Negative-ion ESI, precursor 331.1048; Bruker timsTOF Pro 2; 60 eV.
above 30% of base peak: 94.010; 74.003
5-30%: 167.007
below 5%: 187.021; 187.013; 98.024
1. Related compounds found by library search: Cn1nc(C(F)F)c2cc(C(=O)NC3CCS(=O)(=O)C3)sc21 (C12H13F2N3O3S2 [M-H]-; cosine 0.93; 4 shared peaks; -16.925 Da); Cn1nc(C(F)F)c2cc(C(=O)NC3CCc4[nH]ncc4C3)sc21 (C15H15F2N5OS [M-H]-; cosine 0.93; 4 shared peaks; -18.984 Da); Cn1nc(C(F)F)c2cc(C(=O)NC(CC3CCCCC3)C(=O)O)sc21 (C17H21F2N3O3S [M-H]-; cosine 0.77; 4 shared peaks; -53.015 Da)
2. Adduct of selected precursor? [M-H]-
3. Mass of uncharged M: 332.1119
4. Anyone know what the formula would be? C13H18F2N4O2S
5. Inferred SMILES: CN(C)CC(CO)NC(=O)c1cc2c(C(F)F)nn(C)c2s1
